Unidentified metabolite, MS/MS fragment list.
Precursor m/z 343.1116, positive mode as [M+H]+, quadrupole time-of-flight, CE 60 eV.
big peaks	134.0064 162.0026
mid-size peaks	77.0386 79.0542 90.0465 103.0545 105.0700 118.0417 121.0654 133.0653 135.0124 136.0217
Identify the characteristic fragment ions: 77.0386 = phenyl
What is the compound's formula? C18H18N2O3S
Rings/DBs: 11
Substructure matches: amide, methoxy, benzene ring, thiazole
Give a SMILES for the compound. COCC(NC(=O)c1ccc2ncsc2c1)c1cccc(OC)c1
